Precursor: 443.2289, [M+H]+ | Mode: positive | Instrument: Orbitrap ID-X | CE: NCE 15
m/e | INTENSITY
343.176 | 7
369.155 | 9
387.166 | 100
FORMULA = C23H30N4O5
FRAGMENTS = 387.166 C19H23N4O5+, 369.155 C19H21N4O4+, 343.176 C18H23N4O3+
SMILES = CC(C)(C)OC(=O)N1CCCC(C(=O)Nc2cnn(CC3COc4ccccc4O3)c2)C1
